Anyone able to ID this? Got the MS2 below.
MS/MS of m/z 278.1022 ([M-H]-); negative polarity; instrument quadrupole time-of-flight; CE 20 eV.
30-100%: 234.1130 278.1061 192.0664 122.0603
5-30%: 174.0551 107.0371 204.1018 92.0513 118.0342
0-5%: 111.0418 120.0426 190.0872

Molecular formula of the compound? C14H17NO5. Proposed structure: COc1cc(NC(=O)C2CCC(C)O2)ccc1C(=O)O.
